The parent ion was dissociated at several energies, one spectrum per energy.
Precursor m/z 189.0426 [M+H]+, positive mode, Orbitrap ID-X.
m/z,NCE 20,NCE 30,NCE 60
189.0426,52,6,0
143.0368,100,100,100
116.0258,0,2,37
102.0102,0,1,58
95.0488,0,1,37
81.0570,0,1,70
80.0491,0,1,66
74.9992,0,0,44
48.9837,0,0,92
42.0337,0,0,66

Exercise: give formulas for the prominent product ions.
143.0368 C6H8ClN2+; 80.0491 C5H6N+
What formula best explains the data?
C7H9ClN2O2
Predicted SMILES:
Cc1nn(CC(=O)O)c(C)c1Cl
